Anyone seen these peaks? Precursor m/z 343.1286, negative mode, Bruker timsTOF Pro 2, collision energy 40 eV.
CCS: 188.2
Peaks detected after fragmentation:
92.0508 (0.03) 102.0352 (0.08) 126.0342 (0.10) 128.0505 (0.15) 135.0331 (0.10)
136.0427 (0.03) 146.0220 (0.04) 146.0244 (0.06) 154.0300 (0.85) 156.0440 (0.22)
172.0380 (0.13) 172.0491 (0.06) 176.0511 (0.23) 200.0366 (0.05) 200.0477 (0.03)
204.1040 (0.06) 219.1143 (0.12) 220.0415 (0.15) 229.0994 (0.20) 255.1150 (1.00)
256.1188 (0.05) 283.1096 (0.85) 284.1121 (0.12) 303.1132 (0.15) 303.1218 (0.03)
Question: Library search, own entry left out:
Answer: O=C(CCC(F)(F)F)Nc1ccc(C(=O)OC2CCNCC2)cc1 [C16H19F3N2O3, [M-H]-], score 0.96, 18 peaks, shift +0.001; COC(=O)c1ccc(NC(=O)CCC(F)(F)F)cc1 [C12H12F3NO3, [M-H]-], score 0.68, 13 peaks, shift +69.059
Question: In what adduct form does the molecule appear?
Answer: [M+HCOO]-
Question: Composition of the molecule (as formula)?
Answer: C17H18N2O3
Question: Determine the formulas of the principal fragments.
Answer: 283.1096 C16H15N2O3-; 255.1150 C15H15N2O2-; 204.1040 C12H14NO2-; 128.0505 C9H6N-
Question: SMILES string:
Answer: COC(=O)C(C)(CNC(=O)c1ccncc1)c1ccccc1
